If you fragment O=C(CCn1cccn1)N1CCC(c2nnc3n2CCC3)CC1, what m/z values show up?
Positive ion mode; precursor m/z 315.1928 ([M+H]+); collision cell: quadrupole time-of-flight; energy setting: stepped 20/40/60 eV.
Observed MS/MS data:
m/e	height	label
69.0447	7	C3H5N2+
82.0652	6	C5H8N+
110.0716	11	C5H8N3+
123.0557	88	C6H7N2O+
176.1193	10	C10H14N3+
193.1456	79	C10H17N4+
247.1561	100	C13H19N4O+
315.1932	21	C16H23N6O+
Ion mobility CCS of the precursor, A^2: 168.2
